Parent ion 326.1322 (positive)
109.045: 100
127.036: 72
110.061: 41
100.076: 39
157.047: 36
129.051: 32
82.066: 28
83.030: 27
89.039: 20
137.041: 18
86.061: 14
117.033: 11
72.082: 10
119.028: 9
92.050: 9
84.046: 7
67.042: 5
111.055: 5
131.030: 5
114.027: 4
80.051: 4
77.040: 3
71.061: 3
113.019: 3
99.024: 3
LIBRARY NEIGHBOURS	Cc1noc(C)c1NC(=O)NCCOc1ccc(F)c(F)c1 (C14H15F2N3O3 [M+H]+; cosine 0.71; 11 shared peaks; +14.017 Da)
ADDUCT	[M+H]+
CANDIDATE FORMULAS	C10H23N5O3S2 (+2.1 ppm), C7H19ClF3N7O2 (+2.6 ppm), C15H17F2N3O3 (+3.5 ppm), C12H21ClF5NO (+5.4 ppm); 46 CHNOPSFCl formulas within 10 ppm
FORMULA	C15H17F2N3O3
RDBE	8
GROUPS	phenol; urea; benzene ring; aryl fluoride
SMILES	CCc1onc(C)c1NC(=O)NCCc1c(F)cc(O)cc1F
INSTRUMENT	Bruker timsTOF Pro 2
COLLISION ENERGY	60 eV
CCS	245.7
